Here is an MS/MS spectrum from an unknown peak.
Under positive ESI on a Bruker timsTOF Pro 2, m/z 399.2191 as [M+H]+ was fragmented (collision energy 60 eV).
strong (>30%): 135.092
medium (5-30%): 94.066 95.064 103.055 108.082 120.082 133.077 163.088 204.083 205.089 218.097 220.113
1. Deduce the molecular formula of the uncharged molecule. C25H26N4O
2. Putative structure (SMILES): n1cc2c(n1C)CC(C(=O)NCC(c1ccccc1)c1c[nH]c3ccccc13)CC2
